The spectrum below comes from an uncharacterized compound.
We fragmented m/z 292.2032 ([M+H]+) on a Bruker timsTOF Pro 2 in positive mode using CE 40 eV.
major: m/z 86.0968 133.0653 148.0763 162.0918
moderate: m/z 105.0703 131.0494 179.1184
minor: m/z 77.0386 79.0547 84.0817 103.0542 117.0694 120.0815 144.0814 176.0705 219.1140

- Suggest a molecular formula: C16H25N3O2
- Structural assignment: CNC(=O)c1cccc(CCNC(=O)CN(C)C(C)C)c1
